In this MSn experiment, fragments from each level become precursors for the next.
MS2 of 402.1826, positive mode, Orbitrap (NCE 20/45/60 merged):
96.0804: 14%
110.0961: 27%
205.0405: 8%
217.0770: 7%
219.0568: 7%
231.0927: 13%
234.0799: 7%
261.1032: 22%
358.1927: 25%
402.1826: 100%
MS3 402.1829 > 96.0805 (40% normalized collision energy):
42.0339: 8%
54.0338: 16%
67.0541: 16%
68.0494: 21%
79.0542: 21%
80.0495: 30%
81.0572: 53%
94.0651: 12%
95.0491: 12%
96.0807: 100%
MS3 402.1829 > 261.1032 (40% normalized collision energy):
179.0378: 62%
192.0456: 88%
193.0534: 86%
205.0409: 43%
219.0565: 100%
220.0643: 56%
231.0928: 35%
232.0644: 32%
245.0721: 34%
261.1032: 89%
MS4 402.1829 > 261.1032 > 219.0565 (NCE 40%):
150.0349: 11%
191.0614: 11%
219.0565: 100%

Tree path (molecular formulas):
C21H25FN3O4+ -(C15H15FN2O4)-> C6H10N+
C21H25FN3O4+ -(C7H11NO2)-> C14H14FN2O2+ -(C3H6)-> C11H8FN2O2+
By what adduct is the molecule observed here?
[M+H]+
Based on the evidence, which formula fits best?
C21H24FN3O4
So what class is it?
Quinolines and derivatives / Quinoline carboxylic acids
Which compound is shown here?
Moxifloxacin
Compound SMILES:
COc1c(N2CC3CCCNC3C2)c(F)cc2c(=O)c(C(=O)O)cn(C3CC3)c12
